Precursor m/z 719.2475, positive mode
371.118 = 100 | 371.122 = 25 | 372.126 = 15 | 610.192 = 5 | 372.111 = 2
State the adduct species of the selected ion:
[2M+Na]+
Molecular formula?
C18H18F2N2O3
Formula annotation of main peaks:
371.118 C18H18F2N2NaO3+
Instrument:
Bruker timsTOF Pro 2
Energy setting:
20 eV
Collision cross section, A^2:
248.3
